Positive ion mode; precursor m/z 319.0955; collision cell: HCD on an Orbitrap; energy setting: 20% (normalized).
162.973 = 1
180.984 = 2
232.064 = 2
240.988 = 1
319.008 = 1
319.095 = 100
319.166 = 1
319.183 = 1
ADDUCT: [M+H]+
FORMULA: C15H15ClN4O2
SMILES: C1C(N2CCOC2=O)CCN1c1ncnc2ccc(Cl)cc12
